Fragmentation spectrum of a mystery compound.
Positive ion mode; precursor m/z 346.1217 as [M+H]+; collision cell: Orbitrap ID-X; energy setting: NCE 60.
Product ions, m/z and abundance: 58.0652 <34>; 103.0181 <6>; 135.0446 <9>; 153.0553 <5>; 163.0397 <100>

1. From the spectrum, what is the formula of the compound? C17H19N3O3S
2. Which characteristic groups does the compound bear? ester; amide; methoxy; tertiary amine; benzene ring; thiazole
3. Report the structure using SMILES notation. CCN1CCc2nc(NC(=O)c3ccc(C(=O)OC)cc3)sc2C1
4. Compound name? METHYL 4-({5-ETHYL-4H,5H,6H,7H-[1,3]THIAZOLO[5,4-C]PYRIDIN-2-YL}CARBAMOYL)BENZOATE
